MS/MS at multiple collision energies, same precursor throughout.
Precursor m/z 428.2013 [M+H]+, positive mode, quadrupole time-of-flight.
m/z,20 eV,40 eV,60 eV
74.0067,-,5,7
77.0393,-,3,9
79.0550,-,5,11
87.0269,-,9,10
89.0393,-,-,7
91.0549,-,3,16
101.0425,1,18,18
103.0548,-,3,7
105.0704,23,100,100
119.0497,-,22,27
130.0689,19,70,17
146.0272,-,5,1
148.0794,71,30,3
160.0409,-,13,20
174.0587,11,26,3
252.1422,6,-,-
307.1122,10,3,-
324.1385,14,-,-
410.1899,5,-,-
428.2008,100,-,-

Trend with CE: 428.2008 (C23H30N3O3S+) dominant early, 105.0704 (C8H9+) dominant late.
Which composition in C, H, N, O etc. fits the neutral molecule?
C23H29N3O3S
Structure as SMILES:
Cc1ccc(CNC(=O)c2cccc(CNC(=O)N3CCS(=O)CC(C)C3)c2)cc1
